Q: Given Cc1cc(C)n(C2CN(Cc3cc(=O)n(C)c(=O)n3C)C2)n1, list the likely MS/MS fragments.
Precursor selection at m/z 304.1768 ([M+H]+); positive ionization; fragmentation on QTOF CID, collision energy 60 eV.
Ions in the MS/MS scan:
# M/Z | Int.
80.0497 | 30
82.0655 | 44
84.0445 | 14
93.0570 | 18
94.0655 | 53
95.0609 | 23
96.0444 | 20
97.0762 | 64
108.0681 | 19
109.0765 | 30
121.0767 | 13
123.0924 | 68
125.0717 | 100
135.0919 | 29
139.0874 | 13
166.0622 | 19
CCS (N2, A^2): 175.8
